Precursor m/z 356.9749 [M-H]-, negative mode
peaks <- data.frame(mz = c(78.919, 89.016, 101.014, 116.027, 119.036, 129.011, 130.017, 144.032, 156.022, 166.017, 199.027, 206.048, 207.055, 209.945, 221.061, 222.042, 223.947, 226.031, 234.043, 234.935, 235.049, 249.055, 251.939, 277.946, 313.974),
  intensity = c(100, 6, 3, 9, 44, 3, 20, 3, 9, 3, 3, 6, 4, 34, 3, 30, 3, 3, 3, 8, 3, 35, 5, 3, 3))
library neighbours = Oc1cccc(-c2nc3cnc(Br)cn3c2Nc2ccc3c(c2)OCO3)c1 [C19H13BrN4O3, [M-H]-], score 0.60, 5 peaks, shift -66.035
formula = C13H7BrN6O2
fragments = 249.055 C12H5N6O-; 119.036 C5H3N4-; 78.919 Br-
diagnostic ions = 78.919 = bromide
smiles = c1c(Br)cc2[nH]c(=O)[nH]c2c1-c1nc(-c2cnccn2)no1
name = 6-bromo-4-[3-(pyrazin-2-yl)-1,2,4-oxadiazol-5-yl]-2,3-dihydro-1H-1,3-benzodiazol-2-one
instrument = Bruker timsTOF Pro 2
collision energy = 60 eV
ccs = 172.0
